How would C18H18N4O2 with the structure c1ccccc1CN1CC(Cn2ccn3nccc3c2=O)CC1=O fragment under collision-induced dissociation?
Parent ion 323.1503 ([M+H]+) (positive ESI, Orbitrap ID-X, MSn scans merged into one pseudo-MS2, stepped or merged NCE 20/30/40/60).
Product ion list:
41.0386/0.03, 51.0229/0.05, 63.0229/0.05, 65.0385/0.45, 91.0542/1.00, 148.0504/0.04, 185.0710/0.02, 245.1034/0.06, 305.1399/0.04, 323.1500/0.22
